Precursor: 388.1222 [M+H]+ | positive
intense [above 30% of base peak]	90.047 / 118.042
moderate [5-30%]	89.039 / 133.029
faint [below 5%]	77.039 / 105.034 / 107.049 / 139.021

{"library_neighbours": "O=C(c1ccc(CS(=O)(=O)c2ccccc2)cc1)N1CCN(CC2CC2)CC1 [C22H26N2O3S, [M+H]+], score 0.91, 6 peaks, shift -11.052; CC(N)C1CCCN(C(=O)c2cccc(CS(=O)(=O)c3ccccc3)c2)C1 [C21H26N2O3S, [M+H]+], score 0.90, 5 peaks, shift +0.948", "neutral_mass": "387.1140", "candidate_formulas": "C20H21NO5S (+2.3 ppm), C13H21F4N5S2 (-6.5 ppm), C10H23Cl2N9OS (+6.7 ppm); 129 CHNOPSFCl formulas within 10 ppm", "formula": "C20H21NO5S", "precursor_ion": "C20H22NO5S+", "fragments": "118.042 C8H6O+, 90.047 C7H6+, 89.039 C7H5+", "rdbe": "11", "smiles": "Cc1ccc(S(=O)(=O)Cc2ccc(C(=O)N3CCCC3C(=O)O)cc2)cc1", "instrument": "Bruker timsTOF Pro 2", "collision_energy": "60 eV", "ccs": "199.9"}
